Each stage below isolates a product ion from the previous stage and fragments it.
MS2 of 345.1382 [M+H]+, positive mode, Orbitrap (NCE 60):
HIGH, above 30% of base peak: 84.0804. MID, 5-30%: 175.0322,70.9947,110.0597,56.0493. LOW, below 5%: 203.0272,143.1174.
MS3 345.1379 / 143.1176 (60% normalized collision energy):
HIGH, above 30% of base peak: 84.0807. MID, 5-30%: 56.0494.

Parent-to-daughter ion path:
C17H21N4O2S+, minus C10H6N2OS gives C7H15N2O+
Question: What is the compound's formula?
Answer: C17H20N4O2S
Question: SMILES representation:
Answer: CNC(=O)C1CCCCN1C(=O)Cc1csc(-c2cccnc2)n1
